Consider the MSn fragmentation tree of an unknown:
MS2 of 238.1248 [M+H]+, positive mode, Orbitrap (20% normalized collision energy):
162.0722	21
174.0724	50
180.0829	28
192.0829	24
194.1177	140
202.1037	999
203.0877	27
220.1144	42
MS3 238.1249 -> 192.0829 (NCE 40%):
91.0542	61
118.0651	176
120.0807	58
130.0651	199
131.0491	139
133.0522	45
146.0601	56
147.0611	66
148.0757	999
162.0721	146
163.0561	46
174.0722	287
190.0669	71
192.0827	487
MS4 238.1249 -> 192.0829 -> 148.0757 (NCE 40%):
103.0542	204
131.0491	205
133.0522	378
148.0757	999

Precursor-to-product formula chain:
C11H17BNO4+ -(C2H6O)-> C9H11BNO3+ -(BHO2)-> C9H10NO+
Formula: C11H16BNO4
Smiles: NCC1OB(O)c2c(OCCCO)cccc21
Name: Epetraborole
